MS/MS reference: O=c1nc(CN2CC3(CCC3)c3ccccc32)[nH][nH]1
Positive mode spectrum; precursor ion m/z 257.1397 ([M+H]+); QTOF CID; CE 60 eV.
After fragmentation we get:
77.0397;6 (C6H5+) | 103.0549;10 (C8H7+) | 128.0501;3 (C9H6N+) | 130.0657;100 (C9H8N+) | 143.0737;4 (C10H9N+) | 144.0813;6 (C10H10N+)
